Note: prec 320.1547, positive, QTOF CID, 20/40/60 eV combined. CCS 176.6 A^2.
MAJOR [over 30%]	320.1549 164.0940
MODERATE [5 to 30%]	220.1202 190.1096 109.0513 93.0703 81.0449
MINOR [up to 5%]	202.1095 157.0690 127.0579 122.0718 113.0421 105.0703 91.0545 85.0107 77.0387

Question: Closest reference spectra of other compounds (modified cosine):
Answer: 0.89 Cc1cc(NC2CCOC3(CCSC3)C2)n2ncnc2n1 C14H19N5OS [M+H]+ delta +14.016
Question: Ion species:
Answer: [M+H]+
Question: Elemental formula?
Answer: C15H21N5OS
Question: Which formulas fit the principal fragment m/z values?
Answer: 220.1202 C10H14N5O+, 202.1095 C10H12N5+, 190.1096 C9H12N5+, 164.0940 C7H10N5+, 157.0690 C8H13OS+, 93.0703 C7H9+
Question: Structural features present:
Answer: thioether; pyrimidine
Question: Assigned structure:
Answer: Cc1nc2ncnn2c(NC2CCOC3(CCSC3)C2)c1C
Question: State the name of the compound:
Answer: 5,6-dimethyl-N-{6-oxa-2-thiaspiro[4.5]decan-9-yl}-[1,2,4]triazolo[1,5-a]pyrimidin-7-amine
